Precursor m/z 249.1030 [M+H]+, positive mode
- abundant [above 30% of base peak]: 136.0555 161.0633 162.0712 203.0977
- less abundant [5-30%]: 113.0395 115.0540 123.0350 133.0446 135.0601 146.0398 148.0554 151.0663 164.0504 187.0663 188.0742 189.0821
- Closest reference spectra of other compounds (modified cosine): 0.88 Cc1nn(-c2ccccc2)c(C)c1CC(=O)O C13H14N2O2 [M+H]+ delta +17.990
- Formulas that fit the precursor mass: C13H13FN2O2 (-1.5 ppm), C15H17ClO (-4.3 ppm), C6H10F2N8O (+4.7 ppm); 10 CHNOPSFCl formulas within 5 ppm
- What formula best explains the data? C13H13FN2O2
- Precursor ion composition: C13H14FN2O2+
- Fragment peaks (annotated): 203.0977 C12H12FN2+; 189.0821 C11H10FN2+; 188.0742 C11H9FN2+; 187.0663 C11H8FN2+
- Tentative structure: Cc1nn(-c2ccc(F)cc2)c(C)c1CC(=O)O
- Which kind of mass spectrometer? Orbitrap ID-X
- Energy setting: 60% (normalized)
